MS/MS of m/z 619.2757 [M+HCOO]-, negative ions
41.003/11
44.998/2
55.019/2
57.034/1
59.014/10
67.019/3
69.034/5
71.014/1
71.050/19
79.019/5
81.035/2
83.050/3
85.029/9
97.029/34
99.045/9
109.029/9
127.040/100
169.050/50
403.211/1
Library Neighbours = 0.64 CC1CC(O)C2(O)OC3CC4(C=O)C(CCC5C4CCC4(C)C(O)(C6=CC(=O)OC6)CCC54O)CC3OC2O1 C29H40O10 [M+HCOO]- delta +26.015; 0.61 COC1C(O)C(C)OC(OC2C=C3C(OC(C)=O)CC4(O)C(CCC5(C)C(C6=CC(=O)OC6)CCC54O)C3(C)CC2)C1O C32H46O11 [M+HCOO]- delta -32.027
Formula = C31H42O10
Fragments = 169.050 C8H9O4-, 127.040 C6H7O3-, 99.045 C5H7O2-, 97.029 C5H5O2-, 85.029 C4H5O2-, 71.050 C4H7O-, 59.014 C2H3O2-, 41.003 C2HO-
Diagnostic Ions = 59.014 = acetate or sugar cross-ring ion
Rdbe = 11
Class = Steroid lactones
Np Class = Terpenoids; Steroids
Smiles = CC(=O)OC1CC(C)OC2OC3CC4CCC5C(CCC6(C)C(C7=CC(=O)OC7)CCC56O)C4(C=O)CC3OC12O
Name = Asclepin
Main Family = Apocynaceae
Instrument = Orbitrap ID-X, MSn scans merged into one pseudo-MS2
Collision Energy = merged NCE 15/20/40/60
